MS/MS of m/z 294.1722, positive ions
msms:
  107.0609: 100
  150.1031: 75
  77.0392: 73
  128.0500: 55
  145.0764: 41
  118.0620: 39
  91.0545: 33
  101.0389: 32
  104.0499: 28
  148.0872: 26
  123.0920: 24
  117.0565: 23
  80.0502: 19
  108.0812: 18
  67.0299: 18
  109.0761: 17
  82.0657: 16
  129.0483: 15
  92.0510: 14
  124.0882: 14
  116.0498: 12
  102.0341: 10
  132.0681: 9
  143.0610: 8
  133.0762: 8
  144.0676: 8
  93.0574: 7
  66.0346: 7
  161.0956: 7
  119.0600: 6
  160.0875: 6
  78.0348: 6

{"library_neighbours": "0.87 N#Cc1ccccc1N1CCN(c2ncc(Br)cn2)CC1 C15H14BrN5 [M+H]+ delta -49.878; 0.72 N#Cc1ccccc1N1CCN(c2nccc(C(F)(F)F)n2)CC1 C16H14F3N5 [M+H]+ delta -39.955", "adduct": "[M+H]+", "candidate_formulas": "C14H20FN5O (-0.9 ppm), C17H19N5 (+3.0 ppm), C13H25ClFN3O (-7.1 ppm); 15 CHNOPSFCl formulas within 10 ppm", "formula": "C17H19N5", "precursor_ion": "C17H20N5+", "rdbe": "11", "smiles": "Cc1cc(C)nc(N2CCN(c3ccccc3C#N)CC2)n1", "instrument": "Bruker timsTOF Pro 2", "collision_energy": "60 eV", "ccs": "165.9"}
